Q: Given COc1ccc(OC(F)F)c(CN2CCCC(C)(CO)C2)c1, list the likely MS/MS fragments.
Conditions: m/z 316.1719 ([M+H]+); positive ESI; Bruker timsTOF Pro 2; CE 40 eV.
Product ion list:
1) 139.0563=999
2) 187.0572=505 "C9H9F2O2+"
3) 109.0458=211
4) 121.0657=117
5) 91.0550=70
6) 316.1718=46 "C16H24F2NO3+"
7) 128.1073=25 "C7H14NO+"
8) 83.0294=23
9) 112.1126=21 "C7H14N+"
10) 137.0600=21 "C8H9O2+"
11) 160.1134=21
